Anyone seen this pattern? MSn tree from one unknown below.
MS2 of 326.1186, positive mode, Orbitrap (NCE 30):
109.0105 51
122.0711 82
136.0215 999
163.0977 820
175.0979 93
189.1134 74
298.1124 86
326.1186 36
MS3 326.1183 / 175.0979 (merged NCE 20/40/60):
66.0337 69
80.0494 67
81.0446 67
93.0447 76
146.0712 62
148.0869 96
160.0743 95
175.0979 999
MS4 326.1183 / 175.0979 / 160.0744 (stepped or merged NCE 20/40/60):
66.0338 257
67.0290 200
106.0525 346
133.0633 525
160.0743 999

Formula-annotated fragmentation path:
C15H16N7S+, minus C6H5N3S gives C9H11N4+, minus CH3 gives C8H8N4+
1. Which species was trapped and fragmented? [M+H]+
2. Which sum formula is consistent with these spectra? C15H15N7S
3. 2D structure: Cc1cc(NCc2cn(-c3cccs3)nn2)n2nc(C)cc2n1
